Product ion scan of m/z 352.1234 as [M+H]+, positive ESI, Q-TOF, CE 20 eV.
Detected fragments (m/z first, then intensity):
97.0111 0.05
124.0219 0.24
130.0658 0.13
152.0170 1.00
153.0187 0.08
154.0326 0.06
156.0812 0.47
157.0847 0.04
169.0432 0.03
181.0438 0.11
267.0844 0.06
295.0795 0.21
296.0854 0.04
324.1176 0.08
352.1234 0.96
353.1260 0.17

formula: C18H17N5OS
smiles: C1CN(C(=O)c2scnc2C2CC2)Cc2nnn(-c3ccccc3)c21
